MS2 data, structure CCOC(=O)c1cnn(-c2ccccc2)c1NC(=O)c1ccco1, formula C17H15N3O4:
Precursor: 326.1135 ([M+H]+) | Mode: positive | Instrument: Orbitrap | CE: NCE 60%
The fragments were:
(55.0540 5),(84.0804 2),(94.0282 3),(95.0123 100),(112.1117 5),(131.0600 4),(144.0439 4),(148.0880 2),(158.0708 2),(159.0549 2),(181.0759 2),(186.0661 4),(187.0502 4),(207.0789 2),(212.0456 9),(280.0722 3)
